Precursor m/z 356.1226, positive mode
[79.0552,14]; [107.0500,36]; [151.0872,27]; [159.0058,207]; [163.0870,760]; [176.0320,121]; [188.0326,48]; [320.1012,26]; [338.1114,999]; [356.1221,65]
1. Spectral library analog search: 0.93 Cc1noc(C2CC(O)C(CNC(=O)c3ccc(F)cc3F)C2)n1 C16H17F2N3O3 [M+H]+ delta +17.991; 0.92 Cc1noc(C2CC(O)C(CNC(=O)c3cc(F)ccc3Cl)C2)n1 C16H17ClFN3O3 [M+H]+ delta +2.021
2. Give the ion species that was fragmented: [M+H]+
3. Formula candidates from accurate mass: C16H16F3N3O3 (+2.7 ppm), C16H19F2N3O2S (-3.6 ppm), C18H23ClFNOS (-5.5 ppm); 86 CHNOPSFCl formulas within 10 ppm
4. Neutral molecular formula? C16H16F3N3O3
5. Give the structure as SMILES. Cc1noc(C2CC(O)C(CNC(=O)c3ccc(F)c(F)c3F)C2)n1
6. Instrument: Bruker timsTOF Pro 2
7. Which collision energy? 20 eV
8. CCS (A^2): 177.5
